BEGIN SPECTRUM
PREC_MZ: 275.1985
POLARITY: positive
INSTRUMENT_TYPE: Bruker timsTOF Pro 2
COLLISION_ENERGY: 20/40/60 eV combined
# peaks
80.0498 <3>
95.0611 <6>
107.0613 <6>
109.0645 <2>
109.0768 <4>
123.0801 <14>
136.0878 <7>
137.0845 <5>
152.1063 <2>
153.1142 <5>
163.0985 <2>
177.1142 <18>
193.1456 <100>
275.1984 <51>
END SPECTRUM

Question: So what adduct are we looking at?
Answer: [M+H]+
Question: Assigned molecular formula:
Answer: C14H22N6
Question: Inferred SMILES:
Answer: n1(CC(C)Nc2nc(C)cc(N(C)C)n2)cc(C)cn1
